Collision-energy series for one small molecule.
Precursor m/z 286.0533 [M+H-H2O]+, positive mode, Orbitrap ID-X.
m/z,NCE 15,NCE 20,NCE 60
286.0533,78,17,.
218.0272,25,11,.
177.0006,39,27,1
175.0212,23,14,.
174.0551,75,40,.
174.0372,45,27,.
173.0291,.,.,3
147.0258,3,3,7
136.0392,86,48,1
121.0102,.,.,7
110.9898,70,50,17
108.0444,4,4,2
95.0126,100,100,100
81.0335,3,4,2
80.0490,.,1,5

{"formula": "C15H13NO4S", "smiles": "O=C(NCC(O)c1ccc(-c2cccs2)o1)c1ccco1", "name": "N-{2-hydroxy-2-[5-(thiophen-2-yl)furan-2-yl]ethyl}furan-2-carboxamide"}
